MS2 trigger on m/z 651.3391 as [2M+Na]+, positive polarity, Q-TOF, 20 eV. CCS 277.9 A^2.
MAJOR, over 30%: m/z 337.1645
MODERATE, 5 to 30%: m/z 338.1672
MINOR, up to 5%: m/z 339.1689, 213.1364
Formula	C17H22N4O2
Fragments	337.1645 C17H22N4NaO2+
Groups	aniline nitrogen; urea; benzene ring; piperazine
Smiles	o1nc(NC(=O)N2CCN(c3cccc(C)c3C)CC2)cc1C
